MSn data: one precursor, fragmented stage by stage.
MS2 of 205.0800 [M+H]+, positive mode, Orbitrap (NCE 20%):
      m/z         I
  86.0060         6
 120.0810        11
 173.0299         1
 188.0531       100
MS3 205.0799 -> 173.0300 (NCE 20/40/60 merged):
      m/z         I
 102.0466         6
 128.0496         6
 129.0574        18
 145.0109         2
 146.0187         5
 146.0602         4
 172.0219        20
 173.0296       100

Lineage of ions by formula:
C11H13N2S+ -(CH6N)-> C10H7NS+
1. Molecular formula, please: C11H12N2S
2. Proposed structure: NC(Cc1ccccc1)c1nccs1
